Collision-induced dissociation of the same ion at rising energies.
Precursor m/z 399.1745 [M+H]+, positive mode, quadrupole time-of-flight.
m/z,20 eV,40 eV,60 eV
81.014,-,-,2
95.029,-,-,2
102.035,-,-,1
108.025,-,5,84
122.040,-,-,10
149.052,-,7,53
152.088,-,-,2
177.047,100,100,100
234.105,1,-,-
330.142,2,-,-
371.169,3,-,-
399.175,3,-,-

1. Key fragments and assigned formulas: 177.047 C9H6FN2O+, 108.025 C6H3FN+
2. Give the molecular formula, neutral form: C20H20F2N6O
3. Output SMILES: Cc1nnnn1-c1ccc(C(=O)N2CCCN(c3ccccc3F)CC2)c(F)c1
